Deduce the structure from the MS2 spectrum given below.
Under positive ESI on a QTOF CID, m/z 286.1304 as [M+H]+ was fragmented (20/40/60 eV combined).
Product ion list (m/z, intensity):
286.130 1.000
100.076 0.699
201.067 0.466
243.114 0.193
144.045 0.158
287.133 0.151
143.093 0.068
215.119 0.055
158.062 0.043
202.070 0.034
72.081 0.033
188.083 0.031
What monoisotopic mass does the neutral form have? 285.1226
Which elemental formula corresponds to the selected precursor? C14H16N5O2+
Label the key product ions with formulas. 100.076 C5H10NO+, 72.081 C4H10N+
The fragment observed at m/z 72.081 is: C4H10N+
Loss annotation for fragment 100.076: C9H6N4O
Molecular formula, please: C14H15N5O2
Ring/double-bond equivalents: 10
Notes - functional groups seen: amide, benzene ring, furan
Please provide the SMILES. CC(C)NC(=O)Cn1nnc(-c2cc3ccccc3o2)n1
